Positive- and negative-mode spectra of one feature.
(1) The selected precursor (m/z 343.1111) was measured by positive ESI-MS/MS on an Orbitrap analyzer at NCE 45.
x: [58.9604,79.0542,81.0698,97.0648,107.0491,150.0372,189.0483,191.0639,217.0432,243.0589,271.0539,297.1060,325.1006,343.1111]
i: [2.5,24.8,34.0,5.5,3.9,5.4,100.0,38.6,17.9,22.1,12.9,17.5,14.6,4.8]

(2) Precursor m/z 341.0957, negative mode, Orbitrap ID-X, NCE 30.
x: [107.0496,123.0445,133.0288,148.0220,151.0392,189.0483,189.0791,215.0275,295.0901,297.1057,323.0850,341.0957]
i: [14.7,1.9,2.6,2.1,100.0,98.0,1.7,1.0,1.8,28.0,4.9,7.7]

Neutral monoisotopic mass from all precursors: 342.1038 from 343.1111 as [M+H]+, 342.1030 from 341.0957 as [M-H]-.
Which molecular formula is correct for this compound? C18H18N2O3S. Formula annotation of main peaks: from the [M+H]+ precursor, 243.0589 C13H11N2OS+, 191.0639 C10H11N2S+, 189.0483 C10H9N2S+, 81.0698 C6H9+, 79.0542 C6H7+. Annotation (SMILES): Cc1nc(-c2ccc(NC(=O)C3CC=CCC3C(=O)O)cc2)cs1.
